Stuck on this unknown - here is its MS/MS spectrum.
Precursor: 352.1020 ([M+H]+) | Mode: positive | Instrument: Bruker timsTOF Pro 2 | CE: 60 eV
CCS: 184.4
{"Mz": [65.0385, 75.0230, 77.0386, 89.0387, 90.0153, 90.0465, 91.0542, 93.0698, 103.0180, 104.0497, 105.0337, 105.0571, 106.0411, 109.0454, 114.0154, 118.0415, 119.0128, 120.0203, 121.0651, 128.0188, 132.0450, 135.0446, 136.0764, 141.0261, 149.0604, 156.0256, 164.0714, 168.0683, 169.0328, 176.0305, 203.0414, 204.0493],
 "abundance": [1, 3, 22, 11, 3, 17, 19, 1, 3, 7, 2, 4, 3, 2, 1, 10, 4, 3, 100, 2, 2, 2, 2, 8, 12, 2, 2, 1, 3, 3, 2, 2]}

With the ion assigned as [M+H]+, the free molecule has mass 352.1020 - 1.0073 = 351.0947.
Of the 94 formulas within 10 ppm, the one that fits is C15H12F3N5O2 (+1.2 ppm, RDBE 11).
What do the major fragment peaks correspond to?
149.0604 C9H9O2+, loss of C6H4F3N5
121.0651 C8H9O+, loss of C7H4F3N5O
91.0542 C7H7+, loss of C8H6F3N5O2; benzyl/tropylium
89.0387 C7H5+, loss of C8H8F3N5O2
77.0386 C6H5+, loss of C9H8F3N5O2; phenyl
Interpreted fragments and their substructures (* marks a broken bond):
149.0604 *Cc1ccc(C(=O)OC)cc1
121.0651 *Cc1ccc(C(*)=O)cc1
91.0542 *Cc1ccc(*)cc1
89.0387 *Cc1ccc(*)cc1
Spectrum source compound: COC(=O)c1ccc(CNc2ccc3nnc(C(F)(F)F)n3n2)cc1, C15H12F3N5O2.
